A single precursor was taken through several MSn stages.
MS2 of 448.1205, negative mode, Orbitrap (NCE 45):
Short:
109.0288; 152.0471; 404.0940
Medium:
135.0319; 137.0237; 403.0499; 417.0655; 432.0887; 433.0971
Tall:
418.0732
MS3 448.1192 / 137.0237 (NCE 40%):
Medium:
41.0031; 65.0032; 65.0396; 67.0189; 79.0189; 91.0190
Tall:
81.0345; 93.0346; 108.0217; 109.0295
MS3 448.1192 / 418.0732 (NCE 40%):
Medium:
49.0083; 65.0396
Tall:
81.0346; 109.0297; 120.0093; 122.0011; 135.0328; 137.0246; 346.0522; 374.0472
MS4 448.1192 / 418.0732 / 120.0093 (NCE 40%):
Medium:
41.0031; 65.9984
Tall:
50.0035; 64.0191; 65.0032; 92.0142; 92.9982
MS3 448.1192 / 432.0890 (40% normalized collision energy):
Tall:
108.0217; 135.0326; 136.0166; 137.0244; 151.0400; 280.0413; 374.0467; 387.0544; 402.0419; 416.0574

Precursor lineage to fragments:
C25H19FNO6-, minus C2H6 gives C23H13FNO6-
C25H19FNO6-, minus CH4 gives C24H15FNO6-
Adduct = [M-H]-
Formula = C25H20FNO6
Smiles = COc1cc(C(=O)Nc2ccc3oc(-c4ccccc4F)cc(=O)c3c2)cc(OC)c1OC
